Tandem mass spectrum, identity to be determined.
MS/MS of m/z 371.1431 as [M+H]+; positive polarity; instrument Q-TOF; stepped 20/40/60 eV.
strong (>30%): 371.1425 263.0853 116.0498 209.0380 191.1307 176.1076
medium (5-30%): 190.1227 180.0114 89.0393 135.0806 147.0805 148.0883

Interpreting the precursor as [M+H]+ gives M = 371.1431 - 1.0073, i.e. 370.1358 Da.
Against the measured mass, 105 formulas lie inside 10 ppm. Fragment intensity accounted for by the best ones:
C13H22N8OS2 +0.1 ppm, 95%
C17H23FN2O4S -1.2 ppm, 95%
C20H22N2O3S +1.9 ppm, 95%
C12H18N8O6 +2.4 ppm, 95%
Equally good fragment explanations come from C20H22N2O3S and C12H18N8O6. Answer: C20H22N2O3S, with +1.9 ppm error and RDBE 11.
MS2 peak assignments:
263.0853 C13H15N2O2S+, loss of C7H8O
209.0380 C9H9N2O2S+, loss of C11H14O
191.1307 C12H17NO+, loss of C8H6NO2S
190.1227 C12H16NO+, loss of C8H7NO2S
180.0114 C8H6NO2S+, loss of C12H17NO
176.1076 C11H14NO+, loss of C9H9NO2S
116.0498 C8H6N+, loss of C12H17NO3S
Note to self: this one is COc1cccc(C2CCN(S(=O)(=O)c3ccc(C#N)cc3C)CC2)c1, C20H22N2O3S.
